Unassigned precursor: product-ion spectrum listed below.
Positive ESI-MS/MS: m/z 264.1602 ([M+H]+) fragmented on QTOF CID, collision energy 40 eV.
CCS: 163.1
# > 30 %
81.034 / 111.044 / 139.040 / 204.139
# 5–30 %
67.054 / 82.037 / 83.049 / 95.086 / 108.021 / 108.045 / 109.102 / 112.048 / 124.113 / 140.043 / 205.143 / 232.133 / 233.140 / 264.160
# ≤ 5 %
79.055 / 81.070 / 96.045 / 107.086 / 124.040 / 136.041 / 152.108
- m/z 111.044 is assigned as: C6H7O2+
- Loss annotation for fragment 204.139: C2H4O2
- Molecular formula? C15H21NO3
- Sum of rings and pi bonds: 6
- Resolved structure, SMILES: COCc1ccc(C(=O)N2CC3CCCCC3C2)o1
